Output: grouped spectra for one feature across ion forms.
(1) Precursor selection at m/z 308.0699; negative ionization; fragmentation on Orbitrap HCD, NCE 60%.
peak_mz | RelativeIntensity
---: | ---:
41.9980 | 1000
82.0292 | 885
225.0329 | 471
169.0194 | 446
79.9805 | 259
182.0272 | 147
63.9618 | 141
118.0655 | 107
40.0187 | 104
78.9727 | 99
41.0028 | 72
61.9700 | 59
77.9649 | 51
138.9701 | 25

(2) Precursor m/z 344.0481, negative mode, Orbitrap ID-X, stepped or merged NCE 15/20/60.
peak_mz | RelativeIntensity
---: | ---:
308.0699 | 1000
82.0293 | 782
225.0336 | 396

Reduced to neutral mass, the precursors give 309.0772 from 308.0699 as [M-H]-; 309.0787 from 344.0481 as [M+Cl]-.
Q: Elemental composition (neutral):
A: C13H15N3O4S
Q: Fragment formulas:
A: from the [M+Cl]- precursor, 308.0699 C13H14N3O4S-, 225.0336 C9H9N2O3S-, 82.0293 C4H4NO-
Q: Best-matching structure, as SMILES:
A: Cc1cc(C(=O)NCCc2ccc(S(N)(=O)=O)cc2)no1
